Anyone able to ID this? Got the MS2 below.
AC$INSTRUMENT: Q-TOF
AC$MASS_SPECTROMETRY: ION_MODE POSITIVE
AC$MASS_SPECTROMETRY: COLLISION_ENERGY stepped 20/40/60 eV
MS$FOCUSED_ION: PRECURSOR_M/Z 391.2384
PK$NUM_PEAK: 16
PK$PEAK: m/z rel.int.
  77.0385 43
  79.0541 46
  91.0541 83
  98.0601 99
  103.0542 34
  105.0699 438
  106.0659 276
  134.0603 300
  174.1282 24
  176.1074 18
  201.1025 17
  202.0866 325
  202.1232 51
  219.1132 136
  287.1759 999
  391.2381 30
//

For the [M+H]+ case the neutral comes to 391.2384 - 1.0073 = 390.2311 Da.
Mass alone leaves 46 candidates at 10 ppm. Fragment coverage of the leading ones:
C25H30N2O2 +1.0 ppm, 100%
C22H31FN2O3 -1.9 ppm, 100%
C18H27FN8O +5.0 ppm, 100%
C22H34N2O2S -7.6 ppm, 100%
Rather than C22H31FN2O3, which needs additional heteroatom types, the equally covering C25H30N2O2 is selected (+1.0 ppm, RDBE 12).
Can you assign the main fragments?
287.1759 C17H23N2O2+, loss of C8H8
219.1132 C12H15N2O2+, loss of C13H16
202.0866 C12H12NO2+, loss of C13H19N
134.0603 C8H8NO+, loss of C17H23NO
106.0659 C7H8N+, loss of C18H23NO2
105.0699 C8H9+, loss of C17H22N2O2
98.0601 C5H8NO+, loss of C20H23NO
It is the C25H30N2O2 compound drawn as CC(c1ccccc1)N(C(=O)c1ccc(CN2CCCC2=O)cc1)C1CCCC1.
